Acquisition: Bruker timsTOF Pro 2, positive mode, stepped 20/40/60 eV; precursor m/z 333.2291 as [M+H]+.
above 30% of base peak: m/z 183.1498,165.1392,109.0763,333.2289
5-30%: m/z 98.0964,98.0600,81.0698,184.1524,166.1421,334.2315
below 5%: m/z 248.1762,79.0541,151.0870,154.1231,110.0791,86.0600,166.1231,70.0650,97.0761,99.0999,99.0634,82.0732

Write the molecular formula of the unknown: C18H28N4O2. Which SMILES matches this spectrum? Cc1c(CCC(=O)N2CCCCC2CN2CCCC2=O)cnn1C.
